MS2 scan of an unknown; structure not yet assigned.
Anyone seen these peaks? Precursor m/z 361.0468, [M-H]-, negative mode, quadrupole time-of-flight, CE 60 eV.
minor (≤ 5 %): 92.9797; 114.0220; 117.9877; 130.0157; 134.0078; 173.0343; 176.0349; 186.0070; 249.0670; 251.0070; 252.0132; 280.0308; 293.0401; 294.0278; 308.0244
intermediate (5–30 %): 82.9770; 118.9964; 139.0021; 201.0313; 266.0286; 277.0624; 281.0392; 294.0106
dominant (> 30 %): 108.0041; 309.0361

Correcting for [M-H]-, the parent compound comes out at 361.0468 + 1.0073 = 362.0541 Da.
Elemental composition C17H12F2N2O3S (+1.1 ppm, RDBE 12), picked from 158 formulas within 10 ppm.
Explaining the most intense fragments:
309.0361 C16H9N2O3S-, loss of CH2F2
277.0624 C16H9N2O3-, loss of CH2F2S
266.0286 C15H8NO2S-, loss of C2H3F2NO
118.9964 C7H3S-, loss of C10H8F2N2O3
108.0041 C6H4S-, loss of C11H7F2N2O3
Fragment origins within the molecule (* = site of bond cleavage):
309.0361 *Sc1ccc(C(=O)Nc2ccc3c(c2)C(=O)N(C)C3=O)cc1
277.0624 *c1ccc(C(=O)Nc2ccc3c(c2)C(=O)N(C)C3=O)cc1
108.0041 *Sc1ccc(*)cc1
Answer: C17H12F2N2O3S, CN1C(=O)c2ccc(NC(=O)c3ccc(SC(F)F)cc3)cc2C1=O
